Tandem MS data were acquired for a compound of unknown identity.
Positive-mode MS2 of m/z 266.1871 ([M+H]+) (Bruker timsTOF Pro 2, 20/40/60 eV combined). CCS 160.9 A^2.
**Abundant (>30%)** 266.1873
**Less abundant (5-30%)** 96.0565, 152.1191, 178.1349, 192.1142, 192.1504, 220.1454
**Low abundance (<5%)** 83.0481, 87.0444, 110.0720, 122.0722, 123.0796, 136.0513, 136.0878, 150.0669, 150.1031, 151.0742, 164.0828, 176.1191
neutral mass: 265.1790
precursor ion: C14H24N3O2+
fragments: 220.1454 C12H18N3O+; 192.1504 C11H18N3+; 192.1142 C10H14N3O+; 178.1349 C10H16N3+; 152.1191 C8H14N3+; 136.0878 C7H10N3+; 110.0720 C5H8N3+; 96.0565 C4H6N3+
neutral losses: C2H6O (ethanol) to 220.1454
formula: C14H23N3O2
rdbe: 5
name: 3-(3-ethoxyoxolan-3-yl)-6,6-dimethyl-5H,6H,7H,8H-[1,2,4]triazolo[4,3-a]pyridine
smiles: CCOC1(c2nnc3n2CC(C)(C)CC3)CCOC1
